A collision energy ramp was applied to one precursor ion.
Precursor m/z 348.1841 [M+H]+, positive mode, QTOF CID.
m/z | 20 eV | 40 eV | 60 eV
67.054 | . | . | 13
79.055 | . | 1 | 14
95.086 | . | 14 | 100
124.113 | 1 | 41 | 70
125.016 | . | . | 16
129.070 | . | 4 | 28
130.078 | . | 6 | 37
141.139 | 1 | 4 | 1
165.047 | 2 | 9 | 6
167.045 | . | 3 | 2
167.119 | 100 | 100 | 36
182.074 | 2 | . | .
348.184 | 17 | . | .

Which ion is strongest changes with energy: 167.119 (C9H15N2O+) at the low end, 95.086 (C7H11+) at the high end.
1. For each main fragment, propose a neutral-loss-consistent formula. 167.119 C9H15N2O+, 130.078 C10H10+, 129.070 C10H9+, 125.016 C7H6Cl+, 124.113 C8H14N+, 95.086 C7H11+, 79.055 C6H7+, 67.054 C5H7+
2. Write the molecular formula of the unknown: C19H26ClN3O
3. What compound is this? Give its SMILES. O=C(NC1CC(c2ccccc2Cl)C1)NC1CCC2CNCC2C1
